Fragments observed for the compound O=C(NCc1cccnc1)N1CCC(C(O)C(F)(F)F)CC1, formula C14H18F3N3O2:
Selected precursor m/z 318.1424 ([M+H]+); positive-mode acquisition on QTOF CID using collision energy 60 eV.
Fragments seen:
80.0501 | 2.4
92.0500 | 7.9 = C6H6N+
93.0579 | 100.0
109.0454 | 3.3 = C4H7F2O+
135.0557 | 95.0 = C7H7N2O+
